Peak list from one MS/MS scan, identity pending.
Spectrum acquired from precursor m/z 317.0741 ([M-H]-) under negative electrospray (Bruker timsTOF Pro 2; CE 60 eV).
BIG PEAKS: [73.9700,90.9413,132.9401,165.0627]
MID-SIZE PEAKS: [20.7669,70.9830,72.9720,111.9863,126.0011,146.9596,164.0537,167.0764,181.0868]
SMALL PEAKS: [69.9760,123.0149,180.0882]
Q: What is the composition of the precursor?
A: C13H18ClN2O3S-
Q: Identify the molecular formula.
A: C13H19ClN2O3S
Q: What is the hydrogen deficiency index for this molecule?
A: 5
Q: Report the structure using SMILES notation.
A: CC(C)(C)C1OCCC1CNC(=O)c1snc(O)c1Cl
